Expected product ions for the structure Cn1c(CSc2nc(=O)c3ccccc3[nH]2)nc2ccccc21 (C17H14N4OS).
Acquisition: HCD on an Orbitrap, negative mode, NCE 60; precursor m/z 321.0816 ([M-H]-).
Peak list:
41.9980|78 "CNO-"; 57.9751|31; 115.0294|5 "C7H3N2-";
116.0373|82 "C7H4N2-"; 131.0606|5 "C8H7N2-"; 145.0398|23 "C8H5N2O-";
148.0092|26 "C7H4N2S-"; 156.0558|6; 161.0170|6 "C8H5N2S-";
176.0040|100 "C8H4N2OS-"; 177.0119|6 "C8H5N2OS-"; 189.0119|54 "C9H5N2OS-";
273.0773|5; 275.0932|8; 287.0930|12;
306.0568|19 "C16H10N4OS-"
